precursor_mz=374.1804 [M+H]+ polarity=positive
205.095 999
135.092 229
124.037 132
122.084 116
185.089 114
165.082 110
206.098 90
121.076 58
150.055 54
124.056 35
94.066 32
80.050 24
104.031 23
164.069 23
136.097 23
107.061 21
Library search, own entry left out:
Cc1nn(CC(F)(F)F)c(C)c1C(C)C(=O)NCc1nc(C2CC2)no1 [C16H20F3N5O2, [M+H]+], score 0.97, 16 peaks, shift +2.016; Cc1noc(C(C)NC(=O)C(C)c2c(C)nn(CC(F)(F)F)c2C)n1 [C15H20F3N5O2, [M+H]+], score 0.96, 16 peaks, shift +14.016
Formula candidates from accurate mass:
C16H22F3N5O2 (+1.5 ppm), C13H23F4N5O3 (-1.6 ppm), C13H31N3O5S2 (+7.0 ppm), C12H29Cl2N7O2 (-7.7 ppm); 66 CHNOPSFCl formulas within 10 ppm
Which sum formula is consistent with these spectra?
C16H22F3N5O2
Fragment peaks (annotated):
205.095 C9H12F3N2+; 185.089 C9H11F2N2+; 165.082 C9H10FN2+; 135.092 C8H11N2+; 121.076 C7H9N2+
SMILES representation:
CC(=O)NC(C)(C)c1noc(C(C)c2c(C)nn(CC(F)(F)F)c2C)n1
Instrument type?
Bruker timsTOF Pro 2
CE:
60 eV
CCS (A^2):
182.4
